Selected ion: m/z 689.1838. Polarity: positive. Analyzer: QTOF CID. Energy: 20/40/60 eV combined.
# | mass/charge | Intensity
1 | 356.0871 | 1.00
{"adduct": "[2M+Na]+", "neutral_mass": "333.0970", "formula": "C16H19N3OS2", "rdbe": "9"}
